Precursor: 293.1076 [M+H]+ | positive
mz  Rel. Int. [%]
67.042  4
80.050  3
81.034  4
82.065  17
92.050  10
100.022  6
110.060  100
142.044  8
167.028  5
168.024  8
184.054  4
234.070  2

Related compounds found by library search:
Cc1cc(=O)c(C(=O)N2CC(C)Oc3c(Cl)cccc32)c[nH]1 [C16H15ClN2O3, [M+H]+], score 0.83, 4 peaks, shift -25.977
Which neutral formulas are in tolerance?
C13H13F5N2 (+1.5 ppm), C13H16N4O2S (+3.2 ppm), C7H18F2N4O4S (-4.7 ppm), C15H17ClN2O2 (+8.4 ppm), C10H12N8O3 (-10.0 ppm); 40 CHNOPSFCl formulas within 10 ppm
Give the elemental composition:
C13H16N4O2S
Peak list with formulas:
168.024 C6H6N3OS+; 142.044 C5H8N3S+; 110.060 C6H8NO+; 92.050 C6H6N+; 82.065 C5H8N+; 81.034 C5H5O+; 80.050 C5H6N+; 67.042 C4H5N+
Canonical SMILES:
CC(=O)N1CC2CC2(C(=O)Nc2nc(C3CC3)ns2)C1
MS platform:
Bruker timsTOF Pro 2
Energy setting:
40 eV
CCS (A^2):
166.9
